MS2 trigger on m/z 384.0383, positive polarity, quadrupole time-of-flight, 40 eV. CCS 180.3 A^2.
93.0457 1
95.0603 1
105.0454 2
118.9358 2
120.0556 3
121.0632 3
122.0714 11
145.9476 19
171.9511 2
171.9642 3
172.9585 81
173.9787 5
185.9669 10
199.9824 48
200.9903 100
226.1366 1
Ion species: [M+H]+
Composition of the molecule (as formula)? C15H18BrN3O2S
2D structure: C1CN(S(=O)(=O)c2ccc(C(C)C)cc2)c2c(Br)cnn2C1
